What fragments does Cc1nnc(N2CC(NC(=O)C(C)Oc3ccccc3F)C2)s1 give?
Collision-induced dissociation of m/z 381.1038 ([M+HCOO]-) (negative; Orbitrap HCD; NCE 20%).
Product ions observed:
[44.998,20%];[111.025,18%];[162.055,34%];
[287.097,100%];[315.092,10%]
